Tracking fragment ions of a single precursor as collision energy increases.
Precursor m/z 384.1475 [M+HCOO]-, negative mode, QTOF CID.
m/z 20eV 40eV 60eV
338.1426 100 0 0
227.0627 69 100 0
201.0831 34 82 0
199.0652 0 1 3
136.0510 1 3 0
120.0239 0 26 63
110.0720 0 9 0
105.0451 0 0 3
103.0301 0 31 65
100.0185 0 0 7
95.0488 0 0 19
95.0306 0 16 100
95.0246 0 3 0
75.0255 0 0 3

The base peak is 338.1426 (C18H17FN5O-) when the collision energy is low and 95.0306 (C6H4F-) when it is high.
FRAGMENTS	338.1426 C18H17FN5O-; 227.0627 C13H8FN2O-; 201.0831 C12H10FN2-; 120.0239 C7H3FN-; 103.0301 C6H3N2-; 95.0306 C6H4F-
FORMULA	C18H18FN5O
SMILES	Fc1cccc(C(NC(=O)Nc2cn(C)nc2C)c2ccccn2)c1
